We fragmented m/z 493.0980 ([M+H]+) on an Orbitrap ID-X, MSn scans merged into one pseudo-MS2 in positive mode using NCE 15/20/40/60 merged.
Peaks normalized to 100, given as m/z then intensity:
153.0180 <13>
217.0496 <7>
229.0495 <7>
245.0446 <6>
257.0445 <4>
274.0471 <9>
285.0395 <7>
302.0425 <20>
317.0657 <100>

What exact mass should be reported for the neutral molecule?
492.0904
What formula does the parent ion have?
C22H21O13+
What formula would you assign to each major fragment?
317.0657 C16H13O7+, 302.0425 C15H10O7+, 153.0180 C7H5O4+
Note: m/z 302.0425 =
C15H10O7+
Neutral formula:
C22H20O13
Calc. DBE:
13
Class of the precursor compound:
Flavonoids / Flavonoid glycosides
Common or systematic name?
Isorhamnetin 3-glucuronide
Putative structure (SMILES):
COc1cc(-c2oc3cc(O)cc(O)c3c(=O)c2OC2OC(C(=O)O)C(O)C(O)C2O)ccc1O
